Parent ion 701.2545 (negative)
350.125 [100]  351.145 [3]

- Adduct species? [2M-H]-
- Best-fit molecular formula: C16H16F3N5O
- Instrument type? Bruker timsTOF Pro 2
- Energy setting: 40 eV
- Collision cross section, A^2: 254.9
